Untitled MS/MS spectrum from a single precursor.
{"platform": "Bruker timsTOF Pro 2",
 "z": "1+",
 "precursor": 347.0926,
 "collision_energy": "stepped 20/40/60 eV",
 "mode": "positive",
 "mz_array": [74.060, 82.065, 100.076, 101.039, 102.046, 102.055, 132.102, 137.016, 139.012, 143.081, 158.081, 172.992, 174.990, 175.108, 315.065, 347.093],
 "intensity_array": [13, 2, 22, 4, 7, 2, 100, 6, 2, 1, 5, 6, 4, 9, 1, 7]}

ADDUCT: [M+H]+
FORMULA: C15H20Cl2N2O3
SMILES: COCC1CN(C(=O)NC(C)c2cccc(Cl)c2Cl)CCO1
